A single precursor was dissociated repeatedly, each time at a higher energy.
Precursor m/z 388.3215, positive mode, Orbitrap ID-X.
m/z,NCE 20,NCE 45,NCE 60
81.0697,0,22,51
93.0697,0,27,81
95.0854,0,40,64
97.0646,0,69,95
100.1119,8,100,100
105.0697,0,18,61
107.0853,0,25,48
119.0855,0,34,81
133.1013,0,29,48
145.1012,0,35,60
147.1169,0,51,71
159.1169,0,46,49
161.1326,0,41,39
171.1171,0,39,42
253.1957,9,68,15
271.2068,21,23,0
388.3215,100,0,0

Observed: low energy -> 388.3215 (C25H42NO2+) base peak; high energy -> 100.1119 (C6H14N+) base peak.
Adduct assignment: [M+H]+. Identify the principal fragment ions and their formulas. 271.2068 C19H27O+, 253.1957 C19H25+, 171.1171 C13H15+, 161.1326 C12H17+, 159.1169 C12H15+, 147.1169 C11H15+, 145.1012 C11H13+, 133.1013 C10H13+. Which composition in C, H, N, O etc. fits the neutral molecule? C25H41NO2. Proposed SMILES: CCN(CC)CCOC1CCC2(C)C(=CCC3C4CCC(=O)C4(C)CCC32)C1.
